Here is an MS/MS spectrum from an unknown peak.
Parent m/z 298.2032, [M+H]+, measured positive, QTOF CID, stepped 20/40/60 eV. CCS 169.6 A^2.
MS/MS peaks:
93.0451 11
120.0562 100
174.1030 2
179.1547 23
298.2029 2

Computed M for [M+H]+: 298.2032 - 1.0073 = 297.1959
A 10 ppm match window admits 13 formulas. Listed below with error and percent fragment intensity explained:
C14H24FN5O -1.9 ppm, 98%
C17H23N5 +1.9 ppm, 100%
C14H27N5S -9.4 ppm, 98%
Rather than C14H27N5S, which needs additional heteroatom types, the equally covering C17H23N5 is selected (+1.9 ppm, RDBE 9).
Top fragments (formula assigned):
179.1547 C11H19N2+, loss of C6H5N3
120.0562 C6H6N3+, loss of C11H18N2
93.0451 C5H5N2+, loss of C12H19N3
Which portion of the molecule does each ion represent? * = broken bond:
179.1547 *C(NC1CCCC(C#N)C1)C(C)C
120.0562 *c1nnc2ccccn12
The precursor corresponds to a C17H23N5 species with structure CC(C)C(NC1CCCC(C#N)C1)c1nnc2ccccn12.
